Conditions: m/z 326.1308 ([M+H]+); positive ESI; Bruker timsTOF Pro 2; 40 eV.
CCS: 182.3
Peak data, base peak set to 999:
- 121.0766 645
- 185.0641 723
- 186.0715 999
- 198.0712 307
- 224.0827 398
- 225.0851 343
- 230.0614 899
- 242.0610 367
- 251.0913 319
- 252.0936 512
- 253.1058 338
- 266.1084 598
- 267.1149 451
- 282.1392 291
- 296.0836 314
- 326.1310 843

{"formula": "C18H16FN3O2", "smiles": "C(=Cc1cn(C)nc1CC)c1cc(C(=O)O)c2ccc(F)cc2n1"}
